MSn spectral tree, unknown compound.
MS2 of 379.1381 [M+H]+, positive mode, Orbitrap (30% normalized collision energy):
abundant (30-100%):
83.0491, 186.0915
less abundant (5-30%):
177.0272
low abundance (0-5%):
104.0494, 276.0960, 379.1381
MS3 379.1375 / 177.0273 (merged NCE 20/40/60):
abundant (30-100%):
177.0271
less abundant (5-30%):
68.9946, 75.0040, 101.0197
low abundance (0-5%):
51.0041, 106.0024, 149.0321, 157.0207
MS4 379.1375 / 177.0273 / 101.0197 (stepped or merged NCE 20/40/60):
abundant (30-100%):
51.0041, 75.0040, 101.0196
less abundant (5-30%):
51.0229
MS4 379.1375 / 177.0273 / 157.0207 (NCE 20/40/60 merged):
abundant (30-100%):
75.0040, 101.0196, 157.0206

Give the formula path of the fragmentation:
C18H18F3N4O2+, minus C12H14N2O gives C6H4F3N2O+, minus FH gives C6H3F2N2O+
- What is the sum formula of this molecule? C18H17F3N4O2
- Tentative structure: Cc1oc(-c2ccccc2)nc1CCNC(=O)c1cn(C)nc1C(F)(F)F
